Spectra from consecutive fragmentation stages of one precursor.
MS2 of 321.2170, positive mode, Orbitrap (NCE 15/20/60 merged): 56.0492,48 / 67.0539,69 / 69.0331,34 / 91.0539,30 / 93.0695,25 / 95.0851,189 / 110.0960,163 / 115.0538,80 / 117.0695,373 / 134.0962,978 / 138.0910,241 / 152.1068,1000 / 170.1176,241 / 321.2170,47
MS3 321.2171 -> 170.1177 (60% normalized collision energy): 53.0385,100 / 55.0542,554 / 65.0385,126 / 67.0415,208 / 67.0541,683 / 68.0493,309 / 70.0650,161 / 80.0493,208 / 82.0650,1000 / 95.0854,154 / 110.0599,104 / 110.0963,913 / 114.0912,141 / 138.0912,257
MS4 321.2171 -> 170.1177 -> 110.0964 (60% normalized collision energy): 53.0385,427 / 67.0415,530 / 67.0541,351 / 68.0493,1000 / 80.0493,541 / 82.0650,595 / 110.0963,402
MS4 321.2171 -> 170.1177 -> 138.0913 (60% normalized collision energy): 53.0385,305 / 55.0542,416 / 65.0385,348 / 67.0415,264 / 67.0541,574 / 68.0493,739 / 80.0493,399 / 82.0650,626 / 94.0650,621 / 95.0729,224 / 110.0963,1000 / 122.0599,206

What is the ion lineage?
C18H29N2O3+ -(C9H13NO)-> C9H16NO2+ -(C2H4O2)-> C7H12N+
C18H29N2O3+ -(C9H13NO)-> C9H16NO2+ -(CH4O)-> C8H12NO+
Question: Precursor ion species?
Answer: [M+H]+
Question: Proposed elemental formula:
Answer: C18H28N2O3
Question: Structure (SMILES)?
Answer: COC(C1CCCN1)C(C)C(=O)NC(C)C(O)c1ccccc1
Question: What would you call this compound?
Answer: Dap-NE
